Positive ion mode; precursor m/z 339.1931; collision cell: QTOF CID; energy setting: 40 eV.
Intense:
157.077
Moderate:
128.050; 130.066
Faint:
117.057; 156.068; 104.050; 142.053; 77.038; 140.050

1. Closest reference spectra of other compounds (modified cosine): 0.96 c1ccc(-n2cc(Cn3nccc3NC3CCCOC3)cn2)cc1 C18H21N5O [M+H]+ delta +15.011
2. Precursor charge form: [M+H]+
3. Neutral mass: 338.1855
4. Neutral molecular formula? C18H22N6O
5. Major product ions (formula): 157.077 C10H9N2+, 156.068 C10H8N2+, 128.050 C9H6N+
6. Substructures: methoxy; secondary amine; benzene ring; pyrazole
7. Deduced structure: COCc1nc2n(n1)CCCC2NCc1cnn(-c2ccccc2)c1
